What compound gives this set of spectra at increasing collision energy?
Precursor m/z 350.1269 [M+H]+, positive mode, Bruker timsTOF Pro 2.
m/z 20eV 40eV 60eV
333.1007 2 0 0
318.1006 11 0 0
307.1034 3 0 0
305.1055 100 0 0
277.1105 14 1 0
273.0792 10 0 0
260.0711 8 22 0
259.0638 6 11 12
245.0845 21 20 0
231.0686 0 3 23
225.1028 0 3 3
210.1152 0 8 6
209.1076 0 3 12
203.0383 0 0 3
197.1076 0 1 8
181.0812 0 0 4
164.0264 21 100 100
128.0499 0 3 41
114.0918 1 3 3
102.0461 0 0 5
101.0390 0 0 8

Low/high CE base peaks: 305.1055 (C16H18ClN2O2+) / 164.0264 (C9H7ClN+).
formula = C17H20ClN3O3
smiles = n1(CC(=O)N2CCCC2(COC)C(N)=O)ccc2ccc(Cl)cc21
